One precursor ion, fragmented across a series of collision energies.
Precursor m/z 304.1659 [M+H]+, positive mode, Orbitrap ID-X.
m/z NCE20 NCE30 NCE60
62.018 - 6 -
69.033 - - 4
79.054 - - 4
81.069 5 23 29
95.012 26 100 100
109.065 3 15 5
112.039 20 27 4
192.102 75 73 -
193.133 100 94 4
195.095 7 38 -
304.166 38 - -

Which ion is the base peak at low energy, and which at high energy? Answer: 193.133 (C11H17N2O+) and 95.012 (C5H3O2+), respectively.
{"formula": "C16H21N3O3", "smiles": "C1CCCCC1(NC(=O)c1ccoc1)c1nc(C(C)C)no1", "name": "N-{1-[3-(PROPAN-2-YL)-1,2,4-OXADIAZOL-5-YL]CYCLOHEXYL}FURAN-3-CARBOXAMIDE"}
